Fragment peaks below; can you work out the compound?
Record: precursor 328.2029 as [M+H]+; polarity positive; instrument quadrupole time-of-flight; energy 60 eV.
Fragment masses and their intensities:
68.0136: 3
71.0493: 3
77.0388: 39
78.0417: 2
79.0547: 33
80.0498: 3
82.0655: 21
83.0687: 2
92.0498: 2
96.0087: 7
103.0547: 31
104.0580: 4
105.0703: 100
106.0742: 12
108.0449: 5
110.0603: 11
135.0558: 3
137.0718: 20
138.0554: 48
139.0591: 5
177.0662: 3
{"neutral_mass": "327.1947", "precursor_ion": "C19H26N3O2+", "fragments": "138.0554 C7H8NO2+, 105.0703 C8H9+, 103.0547 C8H7+, 79.0547 C6H7+, 77.0388 C6H5+", "diagnostic_ions": "77.0388 = phenyl", "formula": "C19H25N3O2", "rdbe": "9", "groups": "amide, tertiary amine, benzene ring, piperazine", "smiles": "CC(C)c1ocnc1C(=O)N1CCN(CCc2ccccc2)CC1"}
